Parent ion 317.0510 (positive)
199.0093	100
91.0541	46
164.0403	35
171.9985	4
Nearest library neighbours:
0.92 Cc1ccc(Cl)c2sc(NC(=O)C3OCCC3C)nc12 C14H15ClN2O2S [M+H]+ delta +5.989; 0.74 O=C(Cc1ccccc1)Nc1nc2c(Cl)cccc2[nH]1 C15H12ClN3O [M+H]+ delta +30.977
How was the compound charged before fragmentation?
[M+H]+
Neutral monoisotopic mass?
316.0437
Candidate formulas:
C16H13ClN2OS (0.0 ppm), C9H12F3N2O5P (+0.4 ppm), C10H14F2O7S (+2.8 ppm), C12H11F2N2O4P (+4.0 ppm); 36 CHNOPSFCl formulas within 5 ppm
Molecular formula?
C16H13ClN2OS
Give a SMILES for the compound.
Cc1cc2sc(NC(=O)Cc3ccccc3)nc2cc1Cl
Instrument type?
Orbitrap ID-X
CE:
NCE 60
